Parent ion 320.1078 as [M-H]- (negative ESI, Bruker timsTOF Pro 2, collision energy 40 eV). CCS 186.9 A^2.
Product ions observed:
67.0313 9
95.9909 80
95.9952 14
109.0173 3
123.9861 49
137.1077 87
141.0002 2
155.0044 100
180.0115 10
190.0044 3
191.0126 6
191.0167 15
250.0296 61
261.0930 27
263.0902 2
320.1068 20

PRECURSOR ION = C15H18N3O3S-
FORMULA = C15H19N3O3S
RDBE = 8
SMILES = CCC(CC)n1ccc(C(=O)Nc2ccc(C(=O)OC)s2)n1
NAME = methyl 5-[1-(pentan-3-yl)-1H-pyrazole-3-amido]thiophene-2-carboxylate
